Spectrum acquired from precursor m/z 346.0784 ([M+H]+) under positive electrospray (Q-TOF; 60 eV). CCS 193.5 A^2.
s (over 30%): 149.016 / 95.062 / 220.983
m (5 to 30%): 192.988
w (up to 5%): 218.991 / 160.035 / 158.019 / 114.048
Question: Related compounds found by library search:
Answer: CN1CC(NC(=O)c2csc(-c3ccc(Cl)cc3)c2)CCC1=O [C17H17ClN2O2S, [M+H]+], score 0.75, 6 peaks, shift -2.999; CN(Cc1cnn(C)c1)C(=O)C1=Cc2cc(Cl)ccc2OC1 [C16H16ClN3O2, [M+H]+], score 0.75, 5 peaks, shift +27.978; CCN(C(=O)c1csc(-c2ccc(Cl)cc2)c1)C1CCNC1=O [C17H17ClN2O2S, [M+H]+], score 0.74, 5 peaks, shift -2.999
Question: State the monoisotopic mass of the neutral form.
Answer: 345.0703
Question: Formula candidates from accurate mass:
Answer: C15H21ClNO2PS (-2.3 ppm), C17H16ClN3OS (+2.5 ppm), C13H14F2N3O4P (+6.2 ppm), C13H20N3O2PS2 (-6.8 ppm), C11H21Cl2N3O3S (+8.9 ppm); 94 CHNOPSFCl formulas within 10 ppm
Question: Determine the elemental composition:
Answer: C17H16ClN3OS
Question: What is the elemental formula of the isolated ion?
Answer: C17H17ClN3OS+
Question: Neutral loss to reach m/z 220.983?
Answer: C6H11N3
Question: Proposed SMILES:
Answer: CN(Cc1cnn(C)c1)C(=O)c1ccc(-c2ccc(Cl)cc2)s1
